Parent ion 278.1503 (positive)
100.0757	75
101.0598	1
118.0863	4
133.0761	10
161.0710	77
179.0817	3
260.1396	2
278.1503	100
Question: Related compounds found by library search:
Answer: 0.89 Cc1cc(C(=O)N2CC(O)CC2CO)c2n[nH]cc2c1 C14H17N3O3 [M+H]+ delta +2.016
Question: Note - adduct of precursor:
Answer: [M+H]+
Question: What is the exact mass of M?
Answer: 277.1426
Question: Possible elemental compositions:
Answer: C14H19N3O3 (+1.4 ppm), C12H21F2N3S (+2.2 ppm), C11H20FN3O4 (-2.7 ppm), C9H20ClN7O (+4.5 ppm); 5 CHNOPSFCl formulas within 5 ppm
Question: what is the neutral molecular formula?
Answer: C14H19N3O3
Question: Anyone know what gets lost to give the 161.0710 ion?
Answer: C5H11NO2
Question: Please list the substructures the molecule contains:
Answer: carboxylic acid, amide, pyrimidine
Question: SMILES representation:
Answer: O=C(O)CCCCNC(=O)C1CCc2ncncc2C1
Question: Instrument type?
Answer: Orbitrap ID-X
Question: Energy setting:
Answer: 20% (normalized)
